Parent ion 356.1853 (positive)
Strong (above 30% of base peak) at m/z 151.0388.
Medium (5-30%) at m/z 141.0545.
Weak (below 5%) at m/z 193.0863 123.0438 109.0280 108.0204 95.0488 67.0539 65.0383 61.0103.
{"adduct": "[M+H]+", "formula": "C21H25NO4", "precursor_ion": "C21H26NO4+", "fragments": "151.0388 C8H7O3+", "smiles": "O1CCc2ccccc2C1CNC(=O)c1ccc(OCCC)c(OC)c1", "name": "N-(3,4-dihydro-1H-isochromen-1-ylmethyl)-3-methoxy-4-propoxybenzamide", "instrument": "Orbitrap ID-X", "collision_energy": "60% (normalized)"}
